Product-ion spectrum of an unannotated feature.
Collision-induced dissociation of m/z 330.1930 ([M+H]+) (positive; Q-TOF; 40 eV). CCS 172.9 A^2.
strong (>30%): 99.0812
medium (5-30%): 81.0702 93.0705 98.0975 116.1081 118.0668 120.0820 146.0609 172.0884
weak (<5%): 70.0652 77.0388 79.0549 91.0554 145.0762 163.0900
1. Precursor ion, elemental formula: C17H24N5O2+
2. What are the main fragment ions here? 172.0884 C10H10N3+; 146.0609 C9H8NO+; 120.0820 C8H10N+; 116.1081 C6H14NO+; 99.0812 C6H11O+
3. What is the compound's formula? C17H23N5O2
4. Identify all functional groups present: urea, benzene ring
5. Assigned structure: CC(NC(=O)NCc1ccc(Cn2cncn2)cc1)C1CCCO1
